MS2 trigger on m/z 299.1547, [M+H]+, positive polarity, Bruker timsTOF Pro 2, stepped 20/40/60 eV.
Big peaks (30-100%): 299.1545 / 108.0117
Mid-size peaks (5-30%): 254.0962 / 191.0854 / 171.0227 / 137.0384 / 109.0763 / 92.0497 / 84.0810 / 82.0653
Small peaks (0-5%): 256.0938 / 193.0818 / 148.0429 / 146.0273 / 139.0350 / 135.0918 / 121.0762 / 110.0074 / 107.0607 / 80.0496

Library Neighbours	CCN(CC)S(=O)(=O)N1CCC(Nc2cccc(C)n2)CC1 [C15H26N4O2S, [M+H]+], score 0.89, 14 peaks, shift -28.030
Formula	C13H22N4O2S
Fragments	254.0962 C11H16N3O2S+; 191.0854 C7H15N2O2S+; 109.0763 C6H9N2+; 108.0117 C2H6NO2S+; 84.0810 C5H10N+
Diagnostic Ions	84.0810 = tetrahydropyridinium (piperidine type)
Smiles	Cc1cccc(NC2CCN(S(=O)(=O)N(C)C)CC2)n1
Name	N,N-dimethyl-4-[(6-methylpyridin-2-yl)amino]piperidine-1-sulfonamide
